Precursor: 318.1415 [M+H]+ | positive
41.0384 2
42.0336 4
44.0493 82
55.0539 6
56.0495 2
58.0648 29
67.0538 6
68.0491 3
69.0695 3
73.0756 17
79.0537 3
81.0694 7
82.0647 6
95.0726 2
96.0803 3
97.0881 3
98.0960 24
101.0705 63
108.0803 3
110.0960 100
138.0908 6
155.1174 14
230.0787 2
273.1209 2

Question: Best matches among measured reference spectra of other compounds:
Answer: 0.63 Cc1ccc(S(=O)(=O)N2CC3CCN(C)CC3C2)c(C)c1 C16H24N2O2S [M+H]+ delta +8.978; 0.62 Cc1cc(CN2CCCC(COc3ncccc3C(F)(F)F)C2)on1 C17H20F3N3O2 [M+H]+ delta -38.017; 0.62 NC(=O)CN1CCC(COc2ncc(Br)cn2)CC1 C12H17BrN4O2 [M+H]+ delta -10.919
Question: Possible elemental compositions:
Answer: C12H15N9O2 (-2.0 ppm), C11H19N5O6 (+2.2 ppm), C14H18F3N3O2 (-2.8 ppm); 21 CHNOPSFCl formulas within 5 ppm
Question: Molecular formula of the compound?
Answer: C14H18F3N3O2
Question: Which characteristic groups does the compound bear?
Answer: amide, tertiary amine, pyridine, piperidine, trifluoromethyl
Question: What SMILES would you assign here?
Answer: NC(=O)CN1CCCC(COc2ncccc2C(F)(F)F)C1
Question: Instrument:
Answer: Orbitrap ID-X
Question: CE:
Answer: NCE 60
